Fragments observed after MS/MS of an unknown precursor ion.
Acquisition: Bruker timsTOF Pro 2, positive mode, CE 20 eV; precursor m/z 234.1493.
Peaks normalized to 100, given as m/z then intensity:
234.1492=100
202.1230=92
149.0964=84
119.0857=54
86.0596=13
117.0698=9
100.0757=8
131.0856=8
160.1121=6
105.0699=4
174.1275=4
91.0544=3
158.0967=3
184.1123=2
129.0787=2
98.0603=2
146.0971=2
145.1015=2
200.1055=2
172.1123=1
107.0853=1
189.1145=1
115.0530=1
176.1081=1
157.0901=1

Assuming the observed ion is [M+H-CH3OH]+, M is 234.1493 + 31.0189 = 265.1682 Da.
Of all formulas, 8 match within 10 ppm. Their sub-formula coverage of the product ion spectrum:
C15H23NO3 +1.7 ppm, 93%
C9H24N5O2P +5.6 ppm, 57%
C8H20FN7O2 +7.5 ppm, 61%
Consensus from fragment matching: C15H23NO3 (+1.7 ppm error, RDBE 5).
Explained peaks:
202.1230 C13H16NO+, loss of methanol (CH4O)
149.0964 C10H13O+, loss of C4H7NO
131.0856 C10H11+, loss of C4H9NO2
119.0857 C9H11+, loss of C5H9NO2
117.0698 C9H9+, loss of C5H11NO2
100.0757 C5H10NO+, loss of C9H10O; methylene-morpholinium
86.0596 C4H8NO+, loss of C10H12O
With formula C15H23NO3, the structure that explains the spectrum is COC(CN1CCOC(c2ccccc2C)C1)OC.
